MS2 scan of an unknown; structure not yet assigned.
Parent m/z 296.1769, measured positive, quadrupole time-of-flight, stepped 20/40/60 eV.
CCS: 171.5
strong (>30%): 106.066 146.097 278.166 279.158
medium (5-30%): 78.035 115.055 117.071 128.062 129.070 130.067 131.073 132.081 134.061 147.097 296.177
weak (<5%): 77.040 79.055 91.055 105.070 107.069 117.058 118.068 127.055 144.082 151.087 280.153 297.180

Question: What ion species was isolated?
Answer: [M+H]+
Question: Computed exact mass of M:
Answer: 295.1685
Question: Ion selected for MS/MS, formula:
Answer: C18H22N3O+
Question: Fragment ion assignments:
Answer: 278.166 C18H20N3+; 146.097 C10H12N+; 132.081 C9H10N+; 129.070 C10H9+; 106.066 C7H8N+
Question: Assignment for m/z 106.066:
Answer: C7H8N+
Question: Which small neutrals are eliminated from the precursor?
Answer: H2O (water) to 278.166
Question: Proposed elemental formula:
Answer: C18H21N3O
Question: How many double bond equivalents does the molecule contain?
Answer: 10
Question: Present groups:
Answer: amide; secondary amine; benzene ring; pyridine
Question: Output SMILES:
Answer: CCc1cccnc1C(=O)NCC1NCCc2ccccc21
